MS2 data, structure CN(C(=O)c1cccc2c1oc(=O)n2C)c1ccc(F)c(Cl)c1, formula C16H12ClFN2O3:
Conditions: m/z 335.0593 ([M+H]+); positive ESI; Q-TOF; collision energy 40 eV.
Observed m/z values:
W (up to 5%)	158.017
M (5 to 30%)	148.040
S (over 30%)	176.035, 120.045
